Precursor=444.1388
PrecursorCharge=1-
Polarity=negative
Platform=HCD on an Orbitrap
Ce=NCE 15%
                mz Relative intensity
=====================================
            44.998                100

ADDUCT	[M+HCOO]-
FORMULA	C24H21N3OS
PRECURSOR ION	C25H22N3O3S-
CLASS	Benzenoids > Benzene and substituted derivatives > Diphenylmethanes
SMILES	O=C(NCCc1csc(-c2ccncc2)n1)C(c1ccccc1)c1ccccc1
